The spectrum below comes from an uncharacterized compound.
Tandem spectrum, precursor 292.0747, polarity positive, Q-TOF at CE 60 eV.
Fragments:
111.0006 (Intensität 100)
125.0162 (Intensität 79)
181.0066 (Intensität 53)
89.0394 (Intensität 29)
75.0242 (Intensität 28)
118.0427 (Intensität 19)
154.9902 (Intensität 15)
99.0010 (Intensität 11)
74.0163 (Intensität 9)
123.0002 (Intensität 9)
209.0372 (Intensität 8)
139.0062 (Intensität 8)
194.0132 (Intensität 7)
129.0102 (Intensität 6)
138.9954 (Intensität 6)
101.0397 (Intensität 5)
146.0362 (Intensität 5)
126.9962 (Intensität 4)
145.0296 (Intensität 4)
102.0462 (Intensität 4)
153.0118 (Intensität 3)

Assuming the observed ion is [M+H]+, M is 292.0747 - 1.0073 = 291.0674 Da.
48 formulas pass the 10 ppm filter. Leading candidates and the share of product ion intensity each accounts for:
C15H14ClNO3 +4.1 ppm, 100%
C14H14NO4P +4.7 ppm, 100%
C13H10FN3O4 +6.5 ppm, 100%
Peak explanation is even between C15H14ClNO3 and C14H14NO4P. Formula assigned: C15H14ClNO3 (+4.1 ppm, RDBE 9).
Subformula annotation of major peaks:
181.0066 C9H6ClO2+, loss of C6H9NO
145.0296 C9H5O2+, loss of C6H10ClNO
139.0062 C9HNO+, loss of C6H14ClO2
125.0162 C7H6Cl+, loss of C8H9NO3; chlorobenzyl
102.0462 C8H6+, loss of C7H9ClNO3
101.0397 C8H5+, loss of C7H10ClNO3
The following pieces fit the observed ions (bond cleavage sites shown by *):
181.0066 *c1cc(=O)c2cc(Cl)ccc2o1
145.0296 *c1ccc2oc(*)cc(=O)c2c1
Match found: C15H14ClNO3 / O=C(NCC1CCC1)c1cc(=O)c2cc(Cl)ccc2o1
